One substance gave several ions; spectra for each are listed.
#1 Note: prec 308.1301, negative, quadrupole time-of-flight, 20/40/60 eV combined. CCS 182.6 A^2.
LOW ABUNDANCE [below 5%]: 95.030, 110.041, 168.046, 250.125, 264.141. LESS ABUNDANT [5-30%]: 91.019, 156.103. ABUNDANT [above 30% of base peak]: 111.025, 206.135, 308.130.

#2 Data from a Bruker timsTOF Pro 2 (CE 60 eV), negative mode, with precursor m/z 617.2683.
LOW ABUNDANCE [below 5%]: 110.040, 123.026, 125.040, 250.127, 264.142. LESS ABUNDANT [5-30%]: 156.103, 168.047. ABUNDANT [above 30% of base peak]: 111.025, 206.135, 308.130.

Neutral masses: 309.1374 from 308.1301 as [M-H]-, 309.1378 from 617.2683 as [2M-H]-.
formula: C16H20FNO4
fragments: from the [M-H]- precursor, 206.135 C13H17FN-, 156.103 C8H14NO2-, 111.025 C6H4FO-, 91.019 C6H3O-
smiles: O=C(O)CC1CCCN(C(=O)COc2cccc(F)c2)CC1
